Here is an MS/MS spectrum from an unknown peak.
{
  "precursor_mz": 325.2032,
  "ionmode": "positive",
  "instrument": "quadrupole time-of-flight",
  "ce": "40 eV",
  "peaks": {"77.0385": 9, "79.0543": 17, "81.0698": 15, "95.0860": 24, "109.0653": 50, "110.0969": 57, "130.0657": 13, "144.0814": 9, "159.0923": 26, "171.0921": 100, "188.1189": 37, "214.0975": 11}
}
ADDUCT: [M+H]+
PRECURSOR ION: C19H25N4O+
FRAGMENTS: 188.1189 C11H14N3+; 171.0921 C11H11N2+; 159.0923 C10H11N2+; 110.0969 C7H12N+; 109.0653 C7H9O+; 95.0860 C7H11+; 81.0698 C6H9+; 79.0543 C6H7+
FORMULA: C19H24N4O
SMILES: O=C(NCCc1ccnn1-c1ccccc1)C1NCC12CCCC2
